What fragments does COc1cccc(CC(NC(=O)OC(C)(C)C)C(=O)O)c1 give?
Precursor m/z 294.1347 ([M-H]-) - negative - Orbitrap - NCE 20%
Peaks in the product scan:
- big peaks [30-100%]: 220.0605 [C11H10NO4-]
- mid-size peaks [5-30%]: 177.0548 / 41.9980 [CNO-]
